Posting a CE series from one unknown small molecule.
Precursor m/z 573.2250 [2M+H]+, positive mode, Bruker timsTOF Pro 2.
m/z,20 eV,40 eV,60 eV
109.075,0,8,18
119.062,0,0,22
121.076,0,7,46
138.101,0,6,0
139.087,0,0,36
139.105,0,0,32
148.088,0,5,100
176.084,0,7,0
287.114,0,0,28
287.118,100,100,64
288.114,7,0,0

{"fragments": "148.088 C8H10N3+, 121.076 C7H9N2+, 109.075 C6H9N2+", "formula": "C11H18N4O3S", "smiles": "CCS(=O)(=O)NCC(=O)N1CCCC1c1ccn[nH]1"}
